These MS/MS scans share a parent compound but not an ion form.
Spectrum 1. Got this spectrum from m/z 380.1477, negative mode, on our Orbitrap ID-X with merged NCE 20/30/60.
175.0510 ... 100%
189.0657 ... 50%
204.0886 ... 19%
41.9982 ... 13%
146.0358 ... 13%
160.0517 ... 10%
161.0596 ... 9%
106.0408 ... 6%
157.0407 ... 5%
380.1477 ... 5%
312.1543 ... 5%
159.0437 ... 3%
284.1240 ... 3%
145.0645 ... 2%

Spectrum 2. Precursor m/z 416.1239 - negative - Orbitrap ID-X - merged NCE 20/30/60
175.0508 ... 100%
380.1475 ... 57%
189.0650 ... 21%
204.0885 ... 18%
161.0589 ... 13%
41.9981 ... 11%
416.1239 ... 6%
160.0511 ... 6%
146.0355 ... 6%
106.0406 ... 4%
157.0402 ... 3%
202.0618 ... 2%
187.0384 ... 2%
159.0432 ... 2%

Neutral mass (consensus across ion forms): 381.1550 from 380.1477 as [M-H]-; 381.1545 from 416.1239 as [M+Cl]-
Q: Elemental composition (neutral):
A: C18H19N7O3
Q: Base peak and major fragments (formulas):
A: from the [M-H]- precursor, 204.0886 C9H10N5O-; 189.0657 C8H7N5O-; 175.0510 C9H7N2O2-; 160.0517 C8H6N3O-; 41.9982 CNO-
Q: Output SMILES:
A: COc1ccc(NC(=O)NCc2cccc(C(N)=O)c2)cc1-n1nnnc1C
